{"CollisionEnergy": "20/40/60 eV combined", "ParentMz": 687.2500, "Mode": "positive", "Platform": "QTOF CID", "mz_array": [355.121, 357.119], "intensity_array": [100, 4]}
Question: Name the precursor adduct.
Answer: [2M+Na]+
Question: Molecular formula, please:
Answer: C16H20N4O2S
Question: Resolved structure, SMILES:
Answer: Cc1cccc(Cc2cnc(NC(=O)CN(C)CC(N)=O)s2)c1
